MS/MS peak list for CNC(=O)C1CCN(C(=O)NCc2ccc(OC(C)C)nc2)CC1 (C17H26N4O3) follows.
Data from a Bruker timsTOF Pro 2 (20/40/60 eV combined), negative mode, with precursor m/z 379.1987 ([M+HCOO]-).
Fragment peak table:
mz,intensity,formula
141.1037,100,C7H13N2O-
197.0287,2,
311.1675,9,
333.1945,18,C17H25N4O3-
